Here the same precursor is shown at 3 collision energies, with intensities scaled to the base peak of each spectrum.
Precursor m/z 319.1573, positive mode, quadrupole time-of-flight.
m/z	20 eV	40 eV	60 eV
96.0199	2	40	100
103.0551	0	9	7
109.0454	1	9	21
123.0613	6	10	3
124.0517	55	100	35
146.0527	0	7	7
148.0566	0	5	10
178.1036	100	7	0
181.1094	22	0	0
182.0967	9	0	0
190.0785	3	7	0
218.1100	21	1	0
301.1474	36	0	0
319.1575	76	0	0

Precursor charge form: [M+H]+. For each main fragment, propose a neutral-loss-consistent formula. 301.1474 C16H18FN4O+, 178.1036 C11H13FN+, 109.0454 C7H6F+. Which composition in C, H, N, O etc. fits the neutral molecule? C16H19FN4O2. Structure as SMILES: n1cc(C(=O)N2CC(C)OC(c3ccc(F)cc3)C2)nn1CC.
